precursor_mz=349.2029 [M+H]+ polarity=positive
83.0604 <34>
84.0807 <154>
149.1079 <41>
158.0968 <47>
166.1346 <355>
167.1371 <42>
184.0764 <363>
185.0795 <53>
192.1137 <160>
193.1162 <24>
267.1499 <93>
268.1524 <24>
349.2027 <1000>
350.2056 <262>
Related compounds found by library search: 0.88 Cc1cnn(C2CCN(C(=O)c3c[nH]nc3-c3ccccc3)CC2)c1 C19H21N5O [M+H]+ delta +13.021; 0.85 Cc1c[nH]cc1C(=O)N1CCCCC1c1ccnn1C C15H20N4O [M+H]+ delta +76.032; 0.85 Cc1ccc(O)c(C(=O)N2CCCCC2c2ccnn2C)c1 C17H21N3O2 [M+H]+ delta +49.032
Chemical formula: C21H24N4O
Fragment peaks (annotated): 192.1137 C10H14N3O+, 184.0764 C12H10NO+, 166.1346 C9H16N3+
Moieties: amide, benzene ring, piperidine, pyrazole
Structure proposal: Cn1nccc1C1CCCCN1C(=O)c1ccc(Cc2ccccc2)[nH]1
Which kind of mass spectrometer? Bruker timsTOF Pro 2
CE: 20 eV
CCS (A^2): 191.9
